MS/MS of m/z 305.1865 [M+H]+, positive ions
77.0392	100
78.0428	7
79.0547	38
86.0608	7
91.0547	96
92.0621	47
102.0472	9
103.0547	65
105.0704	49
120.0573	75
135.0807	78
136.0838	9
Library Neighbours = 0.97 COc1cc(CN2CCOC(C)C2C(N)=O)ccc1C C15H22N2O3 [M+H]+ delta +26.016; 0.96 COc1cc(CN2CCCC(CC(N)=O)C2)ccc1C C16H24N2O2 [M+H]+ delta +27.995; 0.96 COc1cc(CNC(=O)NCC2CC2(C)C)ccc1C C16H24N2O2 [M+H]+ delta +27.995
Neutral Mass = 304.1787
Formula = C17H24N2O3
Fragments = 135.0807 C9H11O+, 120.0573 C8H8O+, 103.0547 C8H7+, 91.0547 C7H7+, 77.0392 C6H5+
Diagnostic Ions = 91.0547 = benzyl/tropylium; 77.0392 = phenyl
Rdbe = 7
Smiles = COc1cc(CNC(=O)N2CCOCC2C2CC2)ccc1C
Instrument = Bruker timsTOF Pro 2
Collision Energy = 60 eV
Ccs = 175.9
